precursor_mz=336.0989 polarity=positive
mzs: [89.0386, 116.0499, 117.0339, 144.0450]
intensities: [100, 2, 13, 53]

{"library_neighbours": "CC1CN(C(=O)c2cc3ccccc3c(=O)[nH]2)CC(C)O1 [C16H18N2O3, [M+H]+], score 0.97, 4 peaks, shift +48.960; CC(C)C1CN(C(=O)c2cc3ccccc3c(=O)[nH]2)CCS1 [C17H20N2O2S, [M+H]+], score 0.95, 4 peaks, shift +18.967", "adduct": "[M+H]+", "candidate_formulas": "C18H13N3O4 (+3.0 ppm), C10H18ClN7O2S (-4.5 ppm), C10H18Cl2F3N5 (+7.4 ppm), C11H24ClFNO3PS (+8.7 ppm), C14H15FN5O2P (-9.3 ppm); 79 CHNOPSFCl formulas within 10 ppm", "formula": "C18H13N3O4", "fragments": "144.0450 C9H6NO+; 117.0339 C8H5O+; 89.0386 C7H5+", "name": "1-oxo-N-(3-oxo-3,4-dihydro-2H-1,4-benzoxazin-6-yl)-1,2-dihydroisoquinoline-3-carboxamide", "smiles": "O=C1COc2ccc(NC(=O)c3cc4ccccc4c(=O)[nH]3)cc2N1", "instrument": "Bruker timsTOF Pro 2", "collision_energy": "60 eV", "ccs": "183.0"}
